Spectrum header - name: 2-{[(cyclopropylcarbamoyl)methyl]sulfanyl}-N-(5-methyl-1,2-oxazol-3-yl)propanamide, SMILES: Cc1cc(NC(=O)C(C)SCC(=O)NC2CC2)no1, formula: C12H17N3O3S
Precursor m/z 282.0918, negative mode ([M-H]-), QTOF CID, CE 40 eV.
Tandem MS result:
82.0168:3[C3H2N2O-] 82.0292:6[C4H4NO-] 82.0318:7 96.0333:19[C4H4N2O-] 96.0353:3 97.0409:100[C4H5N2O-] 109.0160:3[C5H3NO2-] 109.0200:4 112.9822:3 114.0051:2 130.0348:4[C5H8NOS-] 183.0276:5
CCS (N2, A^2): 167.5
